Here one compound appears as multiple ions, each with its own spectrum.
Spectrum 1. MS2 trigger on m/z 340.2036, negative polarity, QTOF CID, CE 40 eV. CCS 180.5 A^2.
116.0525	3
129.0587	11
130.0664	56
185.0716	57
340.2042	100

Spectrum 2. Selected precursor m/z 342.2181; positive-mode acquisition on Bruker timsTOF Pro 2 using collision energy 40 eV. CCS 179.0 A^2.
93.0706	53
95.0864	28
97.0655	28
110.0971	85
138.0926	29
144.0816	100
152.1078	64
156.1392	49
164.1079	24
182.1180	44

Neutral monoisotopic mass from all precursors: 341.2109 from 340.2036 as [M-H]-, 341.2108 from 342.2181 as [M+H]+.
1. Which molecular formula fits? C20H27N3O2
2. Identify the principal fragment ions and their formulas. from the [M+H]+ precursor, 156.1392 C9H18NO+; 152.1078 C9H14NO+; 144.0816 C10H10N+; 110.0971 C7H12N+; 93.0706 C7H9+
3. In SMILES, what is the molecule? O=C(NCCc1ccc2[nH]ccc2c1)N1CCCC2(CCOCC2)C1
